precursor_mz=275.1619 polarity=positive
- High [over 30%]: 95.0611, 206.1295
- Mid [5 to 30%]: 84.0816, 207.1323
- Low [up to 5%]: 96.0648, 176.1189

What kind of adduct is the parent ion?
[M+H]+
What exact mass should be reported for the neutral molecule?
274.1542
Empirical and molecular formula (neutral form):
C13H18N6O
Fragment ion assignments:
206.1295 C11H16N3O+, 95.0611 C5H7N2+, 84.0816 C5H10N+
DBE:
8
Structure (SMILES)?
Cn1cc(CC(=O)N2CCCC2Cn2ccnn2)cn1
Q: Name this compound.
2-(1-methyl-1H-pyrazol-4-yl)-1-[(2S)-2-[(1H-1,2,3-triazol-1-yl)methyl]pyrrolidin-1-yl]ethan-1-one
Instrument:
Bruker timsTOF Pro 2
Energy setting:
20/40/60 eV combined
CCS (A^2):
229.7
